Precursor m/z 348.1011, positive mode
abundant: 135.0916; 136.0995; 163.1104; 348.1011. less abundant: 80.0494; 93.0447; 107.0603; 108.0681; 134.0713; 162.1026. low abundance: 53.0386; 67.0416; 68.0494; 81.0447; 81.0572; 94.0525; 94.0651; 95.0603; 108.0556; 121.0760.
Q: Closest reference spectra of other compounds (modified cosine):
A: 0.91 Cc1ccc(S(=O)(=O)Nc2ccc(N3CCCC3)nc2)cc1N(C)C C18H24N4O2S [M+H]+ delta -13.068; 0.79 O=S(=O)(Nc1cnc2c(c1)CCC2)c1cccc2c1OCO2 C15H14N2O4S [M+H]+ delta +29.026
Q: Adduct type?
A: [M+H]+
Q: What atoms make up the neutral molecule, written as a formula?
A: C16H17N3O4S
Q: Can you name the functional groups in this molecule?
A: sulfonamide, benzene ring, pyridine, pyrrolidine
Q: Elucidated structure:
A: O=S(=O)(Nc1ccc(N2CCCC2)nc1)c1cccc2c1OCO2
Q: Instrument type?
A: Orbitrap ID-X, MSn scans merged into one pseudo-MS2
Q: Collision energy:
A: stepped or merged NCE 20/40/45/60
